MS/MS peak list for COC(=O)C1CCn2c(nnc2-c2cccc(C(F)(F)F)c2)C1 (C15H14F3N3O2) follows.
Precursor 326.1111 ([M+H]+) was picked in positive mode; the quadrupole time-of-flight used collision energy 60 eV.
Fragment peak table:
Peak m/z, rel_int, annotation
78.034, 0.17, 
95.061, 0.08, 
145.026, 0.21, C7H4F3+
167.042, 0.06, 
172.037, 1.00, 
227.067, 0.14, 
246.084, 0.05, C13H10F2N3+
251.067, 0.10, 
264.075, 0.15, C13H9F3N3+
266.091, 0.49, C13H11F3N3+
